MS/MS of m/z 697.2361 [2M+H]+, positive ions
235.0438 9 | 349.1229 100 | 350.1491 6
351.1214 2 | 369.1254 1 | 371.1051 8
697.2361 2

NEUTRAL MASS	348.1144
FORMULA	C17H20N2O4S
RDBE	9
INSTRUMENT	Bruker timsTOF Pro 2
COLLISION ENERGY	20 eV
CCS	255.3
